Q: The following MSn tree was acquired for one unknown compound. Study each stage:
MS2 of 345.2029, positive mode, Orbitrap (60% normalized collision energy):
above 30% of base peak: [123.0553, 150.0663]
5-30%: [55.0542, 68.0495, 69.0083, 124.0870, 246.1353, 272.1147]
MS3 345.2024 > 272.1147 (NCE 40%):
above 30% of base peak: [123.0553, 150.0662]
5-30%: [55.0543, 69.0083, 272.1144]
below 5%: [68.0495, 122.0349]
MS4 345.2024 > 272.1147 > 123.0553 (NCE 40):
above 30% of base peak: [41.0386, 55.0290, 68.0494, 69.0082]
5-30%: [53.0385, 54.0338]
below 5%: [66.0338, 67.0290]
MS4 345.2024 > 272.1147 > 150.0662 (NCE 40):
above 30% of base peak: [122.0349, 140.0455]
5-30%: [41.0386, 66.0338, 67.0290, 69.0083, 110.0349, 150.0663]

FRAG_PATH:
C17H25N6O2+ -(C4H11N)-> C13H14N5O2+ -(C7H7N3O)-> C6H7N2O+
C17H25N6O2+ -(C4H11N)-> C13H14N5O2+ -(C6H6N2O)-> C7H8N3O+
Which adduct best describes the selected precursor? [M+H]+. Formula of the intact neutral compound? C17H24N6O2. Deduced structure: Cc1nc(-n2nc(C3CC3)cc2NC(=O)NC(C)(C)C)[nH]c(=O)c1C.
